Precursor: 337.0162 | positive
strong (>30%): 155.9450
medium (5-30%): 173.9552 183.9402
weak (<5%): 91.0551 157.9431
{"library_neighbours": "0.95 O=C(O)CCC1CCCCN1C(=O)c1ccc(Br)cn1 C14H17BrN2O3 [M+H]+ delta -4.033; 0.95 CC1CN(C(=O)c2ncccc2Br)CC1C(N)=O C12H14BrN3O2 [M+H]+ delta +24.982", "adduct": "[M+H]+", "neutral_mass": "336.0085", "formula": "C12H12BrF3N2O", "precursor_ion": "C12H13BrF3N2O+", "fragments": "183.9402 C6H3BrNO+", "groups": "amide; pyridine; trifluoromethyl; aryl bromide", "smiles": "O=C(c1ncccc1Br)N(CC1CC1)CC(F)(F)F", "instrument": "Bruker timsTOF Pro 2", "collision_energy": "40 eV", "ccs": "158.0"}
